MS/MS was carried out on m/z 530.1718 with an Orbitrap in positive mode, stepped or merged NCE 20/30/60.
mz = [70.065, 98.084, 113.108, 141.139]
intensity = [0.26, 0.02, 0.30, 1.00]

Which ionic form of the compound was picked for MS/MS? [M+H]+
Anyone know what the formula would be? C26H29Cl2N5O3
MS2 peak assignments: 141.139 C8H17N2+, 113.108 C6H13N2+, 70.065 C4H8N+
Which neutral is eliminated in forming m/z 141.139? C18H13Cl2N3O3
Class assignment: Organoheterocyclic compounds > Quinolines and derivatives > Aminoquinolines and derivatives
Compound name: Bosutinib
Any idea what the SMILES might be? Clc1cc(Cl)c(OC)cc1Nc1c(C#N)cnc2cc(OCCCN3CCN(C)CC3)c(OC)cc12
